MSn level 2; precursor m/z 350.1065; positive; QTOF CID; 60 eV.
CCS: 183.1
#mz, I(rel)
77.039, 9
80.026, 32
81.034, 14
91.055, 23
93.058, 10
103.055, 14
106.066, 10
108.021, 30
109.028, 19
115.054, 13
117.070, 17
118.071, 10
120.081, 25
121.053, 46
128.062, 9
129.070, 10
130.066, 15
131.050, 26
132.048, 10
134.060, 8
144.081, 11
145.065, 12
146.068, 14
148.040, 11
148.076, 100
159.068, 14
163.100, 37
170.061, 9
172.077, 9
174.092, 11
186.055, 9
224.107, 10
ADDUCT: [M+H]+
FORMULA: C17H19NO5S
FRAGMENTS: 163.100 C10H13NO+, 148.076 C9H10NO+, 121.053 C7H7NO+, 108.021 C6H4O2+, 80.026 C5H4O+
GROUPS: amide; sulfone; benzene ring; furan
SMILES: C1c2cccc(NC(=O)c3ccc(CS(C)(=O)=O)o3)c2OC1(C)C
